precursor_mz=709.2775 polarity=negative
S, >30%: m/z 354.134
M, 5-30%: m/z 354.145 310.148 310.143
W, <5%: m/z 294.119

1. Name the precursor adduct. [2M-H]-
2. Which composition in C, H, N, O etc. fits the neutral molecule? C20H21NO5
3. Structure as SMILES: O=C(O)C(C)(OC)C(=O)NCc1ccc(-c2ccc3c(c2)CCO3)cc1
4. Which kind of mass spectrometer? Bruker timsTOF Pro 2
5. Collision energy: 20 eV
6. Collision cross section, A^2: 260.7
